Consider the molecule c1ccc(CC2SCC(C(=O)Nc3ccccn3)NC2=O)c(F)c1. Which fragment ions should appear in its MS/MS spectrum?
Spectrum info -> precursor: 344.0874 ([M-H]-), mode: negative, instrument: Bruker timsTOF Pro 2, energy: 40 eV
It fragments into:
> 93.0468; I=100
> 121.0459; I=3 "C8H6F-"
> 133.0114; I=11 "C8H5S-"
> 133.0397; I=4 "C7H5N2O-"
> 133.0428; I=4
> 135.0275; I=10 "C8H7S-"
> 144.0454; I=13 "C9H6NO-"
> 160.0542; I=2
> 162.0660; I=13 "C8H8N3O-"
> 170.0612; I=4 "C11H8NO-"
> 178.0329; I=5 "C9H8NOS-"
> 179.0279; I=3 "C8H7N2OS-"
> 184.0398; I=28 "C11H6NO2-"
> 187.0216; I=11 "C11H7OS-"
> 190.0659; I=6
> 204.0479; I=12 "C11H10NOS-"
CCS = 183.3
